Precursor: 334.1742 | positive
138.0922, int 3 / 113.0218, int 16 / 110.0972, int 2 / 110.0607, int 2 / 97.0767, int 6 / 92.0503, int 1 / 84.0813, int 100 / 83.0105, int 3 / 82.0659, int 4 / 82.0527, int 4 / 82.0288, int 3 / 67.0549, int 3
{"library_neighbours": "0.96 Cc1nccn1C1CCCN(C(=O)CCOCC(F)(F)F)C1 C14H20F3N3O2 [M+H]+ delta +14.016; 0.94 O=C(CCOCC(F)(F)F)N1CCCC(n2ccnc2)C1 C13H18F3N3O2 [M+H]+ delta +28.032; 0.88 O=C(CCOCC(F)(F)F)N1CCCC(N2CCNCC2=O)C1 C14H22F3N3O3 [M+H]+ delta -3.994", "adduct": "[M+H]+", "candidate_formulas": "C15H22F3N3O2 (+1.5 ppm), C15H25F2N3OS (-5.2 ppm), C8H19F4N9O (+6.2 ppm); 34 CHNOPSFCl formulas within 10 ppm", "formula": "C15H22F3N3O2", "groups": "amide; piperidine; imidazole; trifluoromethyl", "name": "1-[3-(2-ethyl-1H-imidazol-1-yl)piperidin-1-yl]-3-(2,2,2-trifluoroethoxy)propan-1-one", "smiles": "c1(CC)nccn1C1CCCN(C(=O)CCOCC(F)(F)F)C1", "instrument": "Bruker timsTOF Pro 2", "collision_energy": "60 eV", "ccs": "168.8"}
